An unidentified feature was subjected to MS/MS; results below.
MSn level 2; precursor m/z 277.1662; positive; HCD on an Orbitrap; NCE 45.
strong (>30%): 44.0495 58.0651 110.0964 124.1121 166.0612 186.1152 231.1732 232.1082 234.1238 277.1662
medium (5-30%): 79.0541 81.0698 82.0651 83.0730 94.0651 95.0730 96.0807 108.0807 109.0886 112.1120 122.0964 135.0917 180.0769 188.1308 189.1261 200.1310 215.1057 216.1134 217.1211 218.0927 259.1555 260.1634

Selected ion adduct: [M+H]+
Peak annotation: 166.0612 C7H8N3O2+, 124.1121 C8H14N+, 110.0964 C7H12N+, 58.0651 C3H8N+, 44.0495 C2H6N+
Formula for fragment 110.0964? C7H12N+
Based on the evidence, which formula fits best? C14H20N4O2
Key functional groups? tertiary amine, aniline nitrogen, nitro, pyridine, piperidine, pyrrolidine
Structure, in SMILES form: C1CN(C)CC2CN(c3ccc([N+](=O)[O-])c(C)n3)CC12
